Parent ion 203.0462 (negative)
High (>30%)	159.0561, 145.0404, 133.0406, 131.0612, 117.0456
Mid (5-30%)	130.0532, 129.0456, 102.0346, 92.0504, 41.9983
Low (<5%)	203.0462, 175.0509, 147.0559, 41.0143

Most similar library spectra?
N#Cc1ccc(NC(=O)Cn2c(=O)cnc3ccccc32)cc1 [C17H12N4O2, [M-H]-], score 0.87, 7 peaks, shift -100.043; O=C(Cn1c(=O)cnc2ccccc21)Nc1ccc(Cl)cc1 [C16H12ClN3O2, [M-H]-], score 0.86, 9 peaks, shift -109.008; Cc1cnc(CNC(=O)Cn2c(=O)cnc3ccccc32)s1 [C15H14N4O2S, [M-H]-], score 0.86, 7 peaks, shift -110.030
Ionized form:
[M-H]-
So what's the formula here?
C10H8N2O3
Formula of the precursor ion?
C10H7N2O3-
Give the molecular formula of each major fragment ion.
159.0561 C9H7N2O-; 131.0612 C8H7N2-; 117.0456 C7H5N2-
Informative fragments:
41.9983 = cyanate
Can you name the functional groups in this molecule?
carboxylic acid; benzene ring
Connectivity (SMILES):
O=C(O)Cn1c(=O)cnc2ccccc21
Instrument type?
Orbitrap ID-X, MSn scans merged into one pseudo-MS2
Which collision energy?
NCE 15/20/40/60 merged
